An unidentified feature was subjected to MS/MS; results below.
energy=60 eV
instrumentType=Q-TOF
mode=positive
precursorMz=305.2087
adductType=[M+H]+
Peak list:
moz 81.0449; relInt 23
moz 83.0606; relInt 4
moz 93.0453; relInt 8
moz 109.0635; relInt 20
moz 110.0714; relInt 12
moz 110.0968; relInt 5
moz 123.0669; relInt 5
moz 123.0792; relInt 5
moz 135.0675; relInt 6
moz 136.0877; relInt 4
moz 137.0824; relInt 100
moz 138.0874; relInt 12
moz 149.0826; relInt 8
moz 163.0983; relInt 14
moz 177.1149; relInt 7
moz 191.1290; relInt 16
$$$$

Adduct [M+H]+ -> M = 305.2087 - 1.0073 = 304.2014 Da
My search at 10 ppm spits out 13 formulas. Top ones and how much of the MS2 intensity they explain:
C15H24N6O +0.9 ppm, 95%
C12H25FN6O2 -2.9 ppm, 38%
C14H28N2O5 +5.3 ppm, 66%
C15H29FN2OS +9.7 ppm, 83%
Highest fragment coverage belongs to C15H24N6O, which deviates by +0.9 ppm and has RDBE 7.
So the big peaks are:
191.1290 C10H15N4+, loss of C5H10N2O
163.0983 C8H11N4+, loss of C7H14N2O
149.0826 C7H9N4+, loss of C8H16N2O
137.0824 C6H9N4+, loss of C9H16N2O
110.0714 C5H8N3+, loss of C10H17N3O
109.0635 C7H9O+, loss of C8H16N6
81.0449 C4H5N2+, loss of C11H20N4O
Portions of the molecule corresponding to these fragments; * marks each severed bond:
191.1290 *C1CCN(c2cc(NC)ncn2)CC1
110.0714 *c1cc(NC)ncn1
81.0449 *c1cc(*)ncn1
This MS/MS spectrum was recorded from CNc1cc(N2CCC(N3CCCC3C(N)=O)CC2)ncn1, which has the formula C15H24N6O.
